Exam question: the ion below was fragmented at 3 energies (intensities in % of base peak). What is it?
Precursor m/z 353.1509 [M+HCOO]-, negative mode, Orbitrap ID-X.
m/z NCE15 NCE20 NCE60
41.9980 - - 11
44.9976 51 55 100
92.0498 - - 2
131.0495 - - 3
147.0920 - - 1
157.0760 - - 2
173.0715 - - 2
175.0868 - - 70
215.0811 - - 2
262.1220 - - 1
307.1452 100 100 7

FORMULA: C19H20N2O2
SMILES: O=C(CCc1ccccc1)Nc1cccc(N2CCCC2=O)c1
NAME: N-[3-(2-oxopyrrolidin-1-yl)phenyl]-3-phenylpropanamide
